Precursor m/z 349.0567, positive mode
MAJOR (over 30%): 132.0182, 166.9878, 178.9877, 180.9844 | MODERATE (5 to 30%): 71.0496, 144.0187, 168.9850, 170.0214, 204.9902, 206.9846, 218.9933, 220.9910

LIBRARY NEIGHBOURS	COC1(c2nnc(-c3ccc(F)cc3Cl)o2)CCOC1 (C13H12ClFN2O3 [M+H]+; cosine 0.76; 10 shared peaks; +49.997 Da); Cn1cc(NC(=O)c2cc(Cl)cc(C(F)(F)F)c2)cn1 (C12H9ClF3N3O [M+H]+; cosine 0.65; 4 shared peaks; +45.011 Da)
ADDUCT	[M+H]+
CANDIDATE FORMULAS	C14H12ClF3N2O3 (+1.6 ppm), C12H17ClN4O2S2 (+3.7 ppm), C9H13Cl2F3N6O (+4.1 ppm), C16H19Cl2FOS (-6.7 ppm), C10H21O7PS2 (+8.0 ppm); 132 CHNOPSFCl formulas within 10 ppm
FORMULA	C14H12ClF3N2O3
FRAGMENTS	218.9933 C8H3ClF3N2+, 178.9877 C7H3ClF3+, 144.0187 C7H3F3+
SMILES	COC1(c2nnc(-c3ccc(C(F)(F)F)cc3Cl)o2)CCOC1
INSTRUMENT	Bruker timsTOF Pro 2
COLLISION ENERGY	60 eV
CCS	174.1
